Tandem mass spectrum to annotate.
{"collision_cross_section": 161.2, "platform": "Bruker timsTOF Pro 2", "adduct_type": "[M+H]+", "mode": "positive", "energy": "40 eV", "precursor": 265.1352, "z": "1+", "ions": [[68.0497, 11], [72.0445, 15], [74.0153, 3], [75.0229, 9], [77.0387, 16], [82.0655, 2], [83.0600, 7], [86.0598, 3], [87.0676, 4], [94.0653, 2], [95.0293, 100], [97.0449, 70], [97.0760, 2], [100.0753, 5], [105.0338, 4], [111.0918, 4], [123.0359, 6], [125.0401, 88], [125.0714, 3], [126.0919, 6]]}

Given [M+H]+, one obtains M = 265.1352 - 1.0073 = 264.1279 Da.
Even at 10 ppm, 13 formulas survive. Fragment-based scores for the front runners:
C7H17FN8S -0.6 ppm, 96%
C14H17FN2O2 +2.0 ppm, 100%
C9H18ClFN6 +5.2 ppm, 64%
C17H16N2O +6.3 ppm, 51%
C7H14F2N8O +7.8 ppm, 95%
Assigned: C14H17FN2O2; ppm error +2.0; rings + double bonds 7.
Interpreting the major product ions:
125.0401 C7H6FO+, loss of C7H12N2O
97.0449 C6H6F+, loss of C8H12N2O2
95.0293 C6H4F+, loss of C8H14N2O2
77.0387 C6H5+, loss of C8H13FN2O2; phenyl
75.0229 C6H3+, loss of C8H15FN2O2
72.0445 C3H6NO+, loss of C11H12FNO
68.0497 C4H6N+, loss of C10H12FNO2
Correct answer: CCN(CC(C)C#N)C(=O)COc1ccc(F)cc1 with formula C14H17FN2O2
